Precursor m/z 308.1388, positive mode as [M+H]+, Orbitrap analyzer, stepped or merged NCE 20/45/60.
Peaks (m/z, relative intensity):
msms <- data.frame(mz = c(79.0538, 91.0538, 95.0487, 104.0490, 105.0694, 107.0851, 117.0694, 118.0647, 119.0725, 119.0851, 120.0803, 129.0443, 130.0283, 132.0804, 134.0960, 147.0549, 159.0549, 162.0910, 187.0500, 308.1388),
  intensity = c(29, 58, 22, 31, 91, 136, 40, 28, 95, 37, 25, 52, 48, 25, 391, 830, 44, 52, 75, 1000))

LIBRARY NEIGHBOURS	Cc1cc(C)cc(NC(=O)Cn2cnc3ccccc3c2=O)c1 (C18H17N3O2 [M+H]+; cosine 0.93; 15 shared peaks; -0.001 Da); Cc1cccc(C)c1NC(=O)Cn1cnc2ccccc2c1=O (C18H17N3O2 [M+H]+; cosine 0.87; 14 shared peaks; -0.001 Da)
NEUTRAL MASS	307.1321
CANDIDATE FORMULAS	C13H18ClN7 (+1.0 ppm), C18H17N3O2 (-1.8 ppm), C11H22F4NO2P (-2.9 ppm); 16 CHNOPSFCl formulas within 5 ppm
FORMULA	C18H17N3O2
SMILES	Cc1ccc(C)c(NC(=O)Cn2cnc3ccccc3c2=O)c1
